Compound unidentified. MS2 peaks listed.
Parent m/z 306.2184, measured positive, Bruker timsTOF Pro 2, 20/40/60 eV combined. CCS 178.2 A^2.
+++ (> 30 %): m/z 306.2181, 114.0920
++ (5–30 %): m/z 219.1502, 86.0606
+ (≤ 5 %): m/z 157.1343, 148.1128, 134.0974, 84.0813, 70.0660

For [M+H]+ the neutral molecule weighs 306.2184 - 1.0073 = 305.2111.
Accurate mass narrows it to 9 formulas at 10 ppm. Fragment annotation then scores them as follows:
C14H28FN3O3 -1.1 ppm, 83%
C17H27N3O2 +2.6 ppm, 98%
C15H32NO3P -2.8 ppm, 80%
C10H24FN9O +7.7 ppm, 95%
C14H31N3O2S -8.4 ppm, 83%
Parsimony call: C17H27N3O2 (+2.6 ppm, RDBE 6) beats C10H24FN9O, which covers the fragments equally but needs more heteroatom kinds.
My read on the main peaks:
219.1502 C13H19N2O+, loss of morpholine (C4H9NO)
157.1343 C8H17N2O+, loss of C9H11NO
114.0920 C6H12NO+, loss of C11H16N2O
86.0606 C4H8NO+, loss of C13H20N2O
84.0813 C5H10N+, loss of C12H18N2O2
ID: CCc1cccc(NC(=O)CN(C)CCN2CCOCC2)c1  FORMULA: C17H27N3O2
